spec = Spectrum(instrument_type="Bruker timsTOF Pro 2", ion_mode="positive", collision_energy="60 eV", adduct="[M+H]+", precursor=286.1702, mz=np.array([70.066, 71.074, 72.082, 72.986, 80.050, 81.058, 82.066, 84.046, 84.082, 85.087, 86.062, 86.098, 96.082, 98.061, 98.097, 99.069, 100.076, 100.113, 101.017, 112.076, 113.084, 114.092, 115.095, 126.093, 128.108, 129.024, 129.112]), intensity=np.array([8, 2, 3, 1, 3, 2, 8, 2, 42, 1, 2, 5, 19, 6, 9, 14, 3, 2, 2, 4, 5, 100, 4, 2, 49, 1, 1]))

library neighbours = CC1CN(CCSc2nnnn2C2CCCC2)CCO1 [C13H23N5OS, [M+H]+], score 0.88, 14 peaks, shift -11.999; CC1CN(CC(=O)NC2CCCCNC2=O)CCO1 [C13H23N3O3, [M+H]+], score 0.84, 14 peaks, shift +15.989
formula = C12H23N5OS
fragments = 128.108 C7H14NO+, 114.092 C6H12NO+, 98.097 C6H12N+, 98.061 C5H8NO+, 96.082 C6H10N+, 84.082 C5H10N+, 82.066 C5H8N+, 70.066 C4H8N+
smiles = CC(C)Cn1nnnc1SCCN1CCOC(C)C1
name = 2-methyl-4-(2-{[1-(2-methylpropyl)-1H-1,2,3,4-tetrazol-5-yl]sulfanyl}ethyl)morpholine
